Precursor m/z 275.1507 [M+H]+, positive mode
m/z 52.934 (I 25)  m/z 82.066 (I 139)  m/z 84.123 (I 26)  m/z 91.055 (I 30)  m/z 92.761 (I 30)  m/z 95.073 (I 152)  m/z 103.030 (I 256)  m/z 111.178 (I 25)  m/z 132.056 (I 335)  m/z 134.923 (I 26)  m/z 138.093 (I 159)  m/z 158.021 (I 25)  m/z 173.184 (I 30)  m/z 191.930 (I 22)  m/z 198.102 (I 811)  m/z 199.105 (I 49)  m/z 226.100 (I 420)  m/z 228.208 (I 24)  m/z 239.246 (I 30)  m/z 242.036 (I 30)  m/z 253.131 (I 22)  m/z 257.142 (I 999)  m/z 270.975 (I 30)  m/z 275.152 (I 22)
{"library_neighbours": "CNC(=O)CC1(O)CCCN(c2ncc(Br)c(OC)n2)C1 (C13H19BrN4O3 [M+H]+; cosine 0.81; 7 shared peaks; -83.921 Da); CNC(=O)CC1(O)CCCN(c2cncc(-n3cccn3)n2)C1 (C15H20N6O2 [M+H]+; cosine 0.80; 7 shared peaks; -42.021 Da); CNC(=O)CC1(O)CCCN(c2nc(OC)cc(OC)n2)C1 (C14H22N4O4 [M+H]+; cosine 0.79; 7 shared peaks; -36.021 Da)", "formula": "C14H18N4O2", "precursor_ion": "C14H19N4O2+", "smiles": "CNC(=O)CC1(O)CCCN(c2ncccc2C#N)C1", "instrument": "Bruker timsTOF Pro 2", "collision_energy": "stepped 20/40/60 eV", "ccs": "264.0"}
